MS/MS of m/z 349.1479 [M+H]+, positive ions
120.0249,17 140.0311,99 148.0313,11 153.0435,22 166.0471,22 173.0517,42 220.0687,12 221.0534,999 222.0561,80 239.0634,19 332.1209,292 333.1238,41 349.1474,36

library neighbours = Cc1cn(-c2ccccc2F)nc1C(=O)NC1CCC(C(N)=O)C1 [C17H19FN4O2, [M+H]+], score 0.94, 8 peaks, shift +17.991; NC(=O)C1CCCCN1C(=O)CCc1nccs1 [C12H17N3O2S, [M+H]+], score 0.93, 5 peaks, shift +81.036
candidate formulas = C17H18F2N4O2 (+2.4 ppm), C17H26F2OS2 (+3.8 ppm), C12H24F3N2O4P (-5.6 ppm), C12H18F6N4O (+6.2 ppm); 70 CHNOPSFCl formulas within 10 ppm
formula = C17H18F2N4O2
fragments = 332.1209 C17H16F2N3O2+; 221.0534 C11H7F2N2O+
neutral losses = H3N (ammonia) to 332.1209
groups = amide, benzene ring, pyrazole, aryl fluoride
smiles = c1ccc(F)c(-n2cc(C)c(C(=O)NC3CCC(C(N)=O)C3)n2)c1F
instrument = Bruker timsTOF Pro 2
collision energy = stepped 20/40/60 eV
ccs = 182.0
